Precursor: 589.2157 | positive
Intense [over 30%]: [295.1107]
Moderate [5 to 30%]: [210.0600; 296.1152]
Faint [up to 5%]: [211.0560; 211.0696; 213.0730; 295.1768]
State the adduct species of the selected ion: [2M+H]+
Molecular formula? C14H18N2O3S
Proposed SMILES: O=C(NC1CC1)C1CCCN1S(=O)(=O)c1ccccc1
Which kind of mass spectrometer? Bruker timsTOF Pro 2
CE: 20 eV
CCS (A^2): 228.4
